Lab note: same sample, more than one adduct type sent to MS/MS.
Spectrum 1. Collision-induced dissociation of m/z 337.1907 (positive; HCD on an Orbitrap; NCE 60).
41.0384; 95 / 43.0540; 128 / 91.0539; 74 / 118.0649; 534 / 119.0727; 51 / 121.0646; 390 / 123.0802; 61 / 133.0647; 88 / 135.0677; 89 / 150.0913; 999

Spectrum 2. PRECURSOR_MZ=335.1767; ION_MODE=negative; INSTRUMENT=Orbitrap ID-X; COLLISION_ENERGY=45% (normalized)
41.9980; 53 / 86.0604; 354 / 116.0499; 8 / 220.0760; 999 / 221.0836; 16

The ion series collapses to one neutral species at 336.1834 from 337.1907 as [M+H]+, 336.1840 from 335.1767 as [M-H]-.
- MolecularFormula: C21H24N2O2
- Fragment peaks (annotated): from the [M+H]+ precursor, 150.0913 C9H12NO+, 121.0646 C8H9O+, 118.0649 C8H8N+, 43.0540 C3H7+, 41.0384 C3H5+
- Structure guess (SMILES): COc1ccc(C(CNC(=O)C(C)C)c2c[nH]c3ccccc23)cc1
